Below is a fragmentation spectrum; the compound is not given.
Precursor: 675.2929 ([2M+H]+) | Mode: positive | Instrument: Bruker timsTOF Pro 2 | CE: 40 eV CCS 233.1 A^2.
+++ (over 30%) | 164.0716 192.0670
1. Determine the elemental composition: C19H19N3O3
2. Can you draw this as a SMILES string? c1cc(C#N)ccc1CN(C)C(=O)C1CCCN1C(=O)c1ccco1
